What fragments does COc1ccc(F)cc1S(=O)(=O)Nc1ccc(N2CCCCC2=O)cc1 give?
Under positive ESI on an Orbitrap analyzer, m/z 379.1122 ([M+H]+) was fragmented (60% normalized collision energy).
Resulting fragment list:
Major	82.0648 [C5H8N+] / 134.0835 [C8H10N2+] / 190.1098 [C11H14N2O+]
Moderate	55.0540 [C4H7+] / 108.0440 / 121.0757 [C7H9N2+] / 133.0757 [C8H9N2+] / 146.0962 [C10H12N+] / 147.0914 [C9H11N2+] / 161.1071 [C10H13N2+] / 162.1149 [C10H14N2+] / 189.1021 [C11H13N2O+]
